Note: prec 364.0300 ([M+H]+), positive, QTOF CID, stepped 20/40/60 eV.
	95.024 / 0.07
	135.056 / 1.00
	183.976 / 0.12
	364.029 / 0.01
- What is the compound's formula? C15H14BrN3O3
- What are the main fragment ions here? 183.976 C7H7BrN+; 135.056 C7H7N2O+; 95.024 C4H3N2O+
- Compound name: 2-(2-bromophenyl)-2-[(1-cyclopropyl-1H-pyrazol-4-yl)formamido]acetic acid
- Connectivity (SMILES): O=C(NC(C(=O)O)c1ccccc1Br)c1cnn(C2CC2)c1
